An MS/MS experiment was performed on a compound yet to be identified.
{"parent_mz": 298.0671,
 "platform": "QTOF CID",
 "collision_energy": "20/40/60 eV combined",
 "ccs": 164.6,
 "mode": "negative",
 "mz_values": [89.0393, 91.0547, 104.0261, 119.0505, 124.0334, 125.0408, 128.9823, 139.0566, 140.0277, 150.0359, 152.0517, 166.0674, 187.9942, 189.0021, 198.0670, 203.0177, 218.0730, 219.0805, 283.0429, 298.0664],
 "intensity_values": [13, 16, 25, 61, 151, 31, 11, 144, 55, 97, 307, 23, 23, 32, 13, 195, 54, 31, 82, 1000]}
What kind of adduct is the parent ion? [M-H]-. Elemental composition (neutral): C12H14FN3O3S. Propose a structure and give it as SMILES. COc1ccc(S(=O)(=O)Nc2c[nH]nc2C)c(C)c1F.
